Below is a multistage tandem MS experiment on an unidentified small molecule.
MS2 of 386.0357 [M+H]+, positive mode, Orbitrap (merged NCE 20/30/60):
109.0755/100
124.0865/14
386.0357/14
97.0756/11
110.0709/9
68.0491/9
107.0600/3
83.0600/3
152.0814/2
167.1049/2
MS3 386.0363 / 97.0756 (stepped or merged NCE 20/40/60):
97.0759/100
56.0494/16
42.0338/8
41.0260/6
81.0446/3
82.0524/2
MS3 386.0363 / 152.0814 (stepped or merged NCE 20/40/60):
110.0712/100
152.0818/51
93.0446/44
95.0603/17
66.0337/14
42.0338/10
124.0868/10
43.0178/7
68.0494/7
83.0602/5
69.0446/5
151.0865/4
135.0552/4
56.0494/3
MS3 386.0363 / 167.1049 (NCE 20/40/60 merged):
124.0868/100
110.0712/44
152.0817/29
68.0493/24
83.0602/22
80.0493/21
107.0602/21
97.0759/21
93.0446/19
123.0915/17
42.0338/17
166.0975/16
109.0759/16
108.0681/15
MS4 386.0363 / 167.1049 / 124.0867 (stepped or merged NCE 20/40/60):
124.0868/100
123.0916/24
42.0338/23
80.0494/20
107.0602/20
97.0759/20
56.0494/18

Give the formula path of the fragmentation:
C14H17IN3O2+, minus C9H8INO2 gives C5H9N2+
C14H17IN3O2+, minus C7H7IO gives C7H10N3O+
C14H17IN3O2+, minus C6H4IO gives C8H13N3O+, minus C2H3O gives C6H10N3+
Give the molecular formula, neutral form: C14H16IN3O2. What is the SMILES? Cc1nn(C)cc1CNC(=O)COc1ccc(I)cc1.
